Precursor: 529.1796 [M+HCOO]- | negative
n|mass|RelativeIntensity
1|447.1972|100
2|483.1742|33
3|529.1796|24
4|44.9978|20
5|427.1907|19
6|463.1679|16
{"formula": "C25H31ClF2O5", "class": "Steroids and steroid derivatives / Pregnane steroids", "groups": "ester; ketone; alcohol; steroid-type tetracycle", "name": "Halobetasol propionate", "smiles": "CCC(=O)OC1(C(=O)CCl)C(C)CC2C3CC(F)C4=CC(=O)C=CC4(C)C3(F)C(O)CC21C", "instrument": "Orbitrap ID-X, MSn scans merged into one pseudo-MS2", "collision_energy": "NCE 20/30/40/60 merged"}
